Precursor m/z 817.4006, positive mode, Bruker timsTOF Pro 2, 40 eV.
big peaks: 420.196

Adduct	[2M+Na]+
Neutral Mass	397.2053
Formula	C24H28FNO3
